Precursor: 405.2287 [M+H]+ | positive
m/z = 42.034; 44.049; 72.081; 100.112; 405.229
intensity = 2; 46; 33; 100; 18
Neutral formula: C24H28N4O2
Give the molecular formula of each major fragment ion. 100.112 C6H14N+, 72.081 C4H10N+, 44.049 C2H6N+
What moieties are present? ketone; methoxy; tertiary amine; benzene ring; imidazole
Name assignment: 1-[9-[2-(diethylamino)ethyl]-2-(4-methoxyphenyl)-9H-imidazo[1,2-a]benzimidazol-3-yl]ethanone
Predicted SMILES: CCN(CC)CCn1c2ccccc2n2c(C(C)=O)c(-c3ccc(OC)cc3)nc12
Which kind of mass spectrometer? Orbitrap ID-X, MSn scans merged into one pseudo-MS2
Which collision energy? NCE 20/30/40/60 merged
